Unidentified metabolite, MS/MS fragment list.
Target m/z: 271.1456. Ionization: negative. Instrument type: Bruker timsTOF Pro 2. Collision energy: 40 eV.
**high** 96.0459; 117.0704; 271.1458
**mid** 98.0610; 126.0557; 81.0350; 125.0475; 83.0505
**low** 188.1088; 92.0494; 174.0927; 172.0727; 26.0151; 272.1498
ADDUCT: [M-H]-
FORMULA: C16H20N2O2
SMILES: O=C1CCCC(C(=O)NCc2ccc(C3CC3)cc2)N1
